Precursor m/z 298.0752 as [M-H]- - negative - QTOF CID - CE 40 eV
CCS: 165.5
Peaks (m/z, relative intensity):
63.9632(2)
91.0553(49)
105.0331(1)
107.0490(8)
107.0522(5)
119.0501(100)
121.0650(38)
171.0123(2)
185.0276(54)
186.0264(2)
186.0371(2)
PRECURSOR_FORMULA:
C13H16NO5S-
Assign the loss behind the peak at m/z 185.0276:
C5H7NO2
Provide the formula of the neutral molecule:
C13H17NO5S
Which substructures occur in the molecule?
carboxylic acid, methoxy, sulfonamide, benzene ring, pyrrolidine
Q: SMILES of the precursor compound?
N1(S(=O)(=O)c2cc(C)ccc2OC)CCCC1C(=O)O
